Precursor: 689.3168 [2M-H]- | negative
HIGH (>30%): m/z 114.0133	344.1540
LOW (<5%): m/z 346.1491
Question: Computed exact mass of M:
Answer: 345.1623
Question: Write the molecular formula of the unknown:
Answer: C17H23N5OS
Question: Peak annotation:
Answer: 344.1540 C17H22N5OS-, 114.0133 C3H4N3S-
Question: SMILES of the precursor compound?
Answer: Cc1nnc(NC(=O)NC2CCN(CCc3ccccc3)CC2)s1
Question: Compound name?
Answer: 3-(5-methyl-1,3,4-thiadiazol-2-yl)-1-[1-(2-phenylethyl)piperidin-4-yl]urea
Question: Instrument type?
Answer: Bruker timsTOF Pro 2
Question: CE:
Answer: 40 eV
Question: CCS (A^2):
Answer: 281.0
